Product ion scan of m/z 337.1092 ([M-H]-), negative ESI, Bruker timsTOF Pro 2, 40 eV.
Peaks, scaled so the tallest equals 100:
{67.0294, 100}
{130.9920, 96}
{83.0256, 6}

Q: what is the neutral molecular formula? C13H18N6O3S. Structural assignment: c1[nH]cnc1S(=O)(=O)NC1CCCN(c2cc(C)nn2C)C1=O.
